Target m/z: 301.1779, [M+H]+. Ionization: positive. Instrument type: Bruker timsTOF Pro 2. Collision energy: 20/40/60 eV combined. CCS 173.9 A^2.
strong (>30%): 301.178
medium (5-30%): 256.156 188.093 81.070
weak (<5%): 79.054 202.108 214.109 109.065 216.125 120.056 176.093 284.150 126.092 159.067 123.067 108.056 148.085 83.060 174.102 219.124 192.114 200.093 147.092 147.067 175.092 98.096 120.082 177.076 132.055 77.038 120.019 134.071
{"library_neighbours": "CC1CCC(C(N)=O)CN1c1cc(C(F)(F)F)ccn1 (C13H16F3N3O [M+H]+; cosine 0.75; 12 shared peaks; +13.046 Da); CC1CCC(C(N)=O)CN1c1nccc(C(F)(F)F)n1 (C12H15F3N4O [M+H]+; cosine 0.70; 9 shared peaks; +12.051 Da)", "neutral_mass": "300.1699", "candidate_formulas": "C15H20N6O (+2.5 ppm), C11H25FN2O6 (+3.2 ppm), C17H29ClS (+9.2 ppm); 22 CHNOPSFCl formulas within 10 ppm", "formula": "C15H20N6O", "fragments": "256.156 C14H18N5+, 202.108 C10H12N5+, 188.093 C9H10N5+, 81.070 C6H9+, 79.054 C6H7+", "groups": "amide; piperidine; imidazole", "smiles": "Cc1nccn1-c1cncc(N2CC(C(N)=O)CCC2C)n1"}
